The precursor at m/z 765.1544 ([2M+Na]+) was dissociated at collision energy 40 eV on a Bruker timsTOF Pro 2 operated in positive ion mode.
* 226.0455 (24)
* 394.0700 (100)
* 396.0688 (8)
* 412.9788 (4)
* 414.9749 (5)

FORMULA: C17H16F3NO3S
PRECURSOR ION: C34H32F6N2NaO6S2+
RDBE: 9
SMILES: O=S1(=O)C(c2ccccc2)CCN1Cc1cccc(OC(F)(F)F)c1
NAME: 5-phenyl-2-{[3-(trifluoromethoxy)phenyl]methyl}-1lambda6,2-thiazolidine-1,1-dione
